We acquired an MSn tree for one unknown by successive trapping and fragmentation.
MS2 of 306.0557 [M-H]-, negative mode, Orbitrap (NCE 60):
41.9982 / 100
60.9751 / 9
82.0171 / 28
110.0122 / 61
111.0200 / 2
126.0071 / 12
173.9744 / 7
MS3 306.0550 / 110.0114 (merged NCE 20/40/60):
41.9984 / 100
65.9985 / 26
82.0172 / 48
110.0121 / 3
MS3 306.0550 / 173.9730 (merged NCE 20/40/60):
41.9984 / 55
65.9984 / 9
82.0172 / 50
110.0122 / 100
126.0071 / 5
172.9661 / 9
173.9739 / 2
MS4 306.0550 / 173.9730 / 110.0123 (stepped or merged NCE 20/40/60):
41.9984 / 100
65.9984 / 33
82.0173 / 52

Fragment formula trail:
C13H12N3O4S-, minus C9H10NO2S gives C4H2N2O2-
C13H12N3O4S-, minus C9H10N gives C4H2N2O4S-, minus O2S gives C4H2N2O2-
{"formula": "C13H13N3O4S", "smiles": "O=c1[nH]cc(S(=O)(=O)N2CCc3ccccc3C2)c(=O)[nH]1"}
